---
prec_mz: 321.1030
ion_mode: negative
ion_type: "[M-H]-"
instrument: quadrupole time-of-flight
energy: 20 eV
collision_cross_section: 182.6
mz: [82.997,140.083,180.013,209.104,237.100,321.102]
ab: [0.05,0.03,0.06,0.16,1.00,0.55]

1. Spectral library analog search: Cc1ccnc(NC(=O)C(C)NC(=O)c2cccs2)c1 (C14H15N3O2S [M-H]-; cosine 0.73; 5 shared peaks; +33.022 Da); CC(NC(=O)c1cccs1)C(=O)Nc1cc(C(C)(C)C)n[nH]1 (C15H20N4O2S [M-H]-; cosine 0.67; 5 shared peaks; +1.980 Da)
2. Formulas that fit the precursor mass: C14H24ClO4P (+0.6 ppm), C14H18N4O3S (+1.0 ppm), C22H14N2O (-1.0 ppm), C11H16F6N2O2 (-4.1 ppm); 60 CHNOPSFCl formulas within 10 ppm
3. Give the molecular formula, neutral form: C14H18N4O3S
4. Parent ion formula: C14H17N4O3S-
5. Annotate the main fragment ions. 237.100 C10H13N4O3-; 209.104 C9H13N4O2-; 180.013 C8H6NO2S-
6. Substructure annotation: amide; methoxy; thiophene; pyrazole
7. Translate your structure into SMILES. CC(NC(=O)c1cccs1)C(=O)Nc1ccn(CCOC)n1
